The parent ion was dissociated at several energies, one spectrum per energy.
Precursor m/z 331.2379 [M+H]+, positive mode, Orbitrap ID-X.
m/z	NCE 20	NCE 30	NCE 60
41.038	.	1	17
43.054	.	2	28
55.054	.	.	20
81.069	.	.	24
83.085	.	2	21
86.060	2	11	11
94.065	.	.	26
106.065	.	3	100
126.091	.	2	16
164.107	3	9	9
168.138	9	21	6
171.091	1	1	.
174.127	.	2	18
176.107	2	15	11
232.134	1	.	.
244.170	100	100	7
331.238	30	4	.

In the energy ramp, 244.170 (C16H22NO+) starts as the base peak and 106.065 (C7H8N+) ends as it.
1. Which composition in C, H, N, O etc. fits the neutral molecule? C20H30N2O2
2. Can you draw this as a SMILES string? CC(C)NC(=O)C1(c2ccc(NC(=O)C(C)C)cc2)CCCCC1
